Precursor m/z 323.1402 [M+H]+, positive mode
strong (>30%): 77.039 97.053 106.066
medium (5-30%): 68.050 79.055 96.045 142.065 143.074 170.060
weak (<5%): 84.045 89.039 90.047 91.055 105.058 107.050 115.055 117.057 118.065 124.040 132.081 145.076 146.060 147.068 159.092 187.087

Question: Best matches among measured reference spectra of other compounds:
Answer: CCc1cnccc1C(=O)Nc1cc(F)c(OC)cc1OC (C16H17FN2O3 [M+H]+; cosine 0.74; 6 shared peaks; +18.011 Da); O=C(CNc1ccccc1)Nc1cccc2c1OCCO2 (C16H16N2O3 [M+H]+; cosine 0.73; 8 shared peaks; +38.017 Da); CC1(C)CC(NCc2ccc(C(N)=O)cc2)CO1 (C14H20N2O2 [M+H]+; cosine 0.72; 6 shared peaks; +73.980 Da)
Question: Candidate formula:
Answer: C19H18N2O3
Question: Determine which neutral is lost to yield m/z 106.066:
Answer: C12H11NO3
Question: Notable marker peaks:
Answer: 77.039 = phenyl
Question: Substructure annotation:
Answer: amide, benzene ring
Question: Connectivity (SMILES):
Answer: n1c(C)oc(C(=O)Nc2ccc(COc3ccccc3)cc2)c1C
Question: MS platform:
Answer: Bruker timsTOF Pro 2
Question: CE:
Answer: 60 eV
Question: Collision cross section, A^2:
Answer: 188.4
